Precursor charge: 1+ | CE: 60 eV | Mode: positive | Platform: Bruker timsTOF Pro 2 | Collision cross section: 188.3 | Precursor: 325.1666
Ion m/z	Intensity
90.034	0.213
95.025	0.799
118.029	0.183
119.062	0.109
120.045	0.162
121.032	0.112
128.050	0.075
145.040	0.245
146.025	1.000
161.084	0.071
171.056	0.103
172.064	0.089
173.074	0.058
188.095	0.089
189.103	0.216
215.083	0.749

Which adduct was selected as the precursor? [M+H]+. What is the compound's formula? C18H20N4O2. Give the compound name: N-[4-(4,5-dimethyl-1,3-oxazol-2-yl)phenyl]-1-(propan-2-yl)-1H-pyrazole-3-carboxamide. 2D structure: c1cc(-c2nc(C)c(C)o2)ccc1NC(=O)c1ccn(C(C)C)n1.
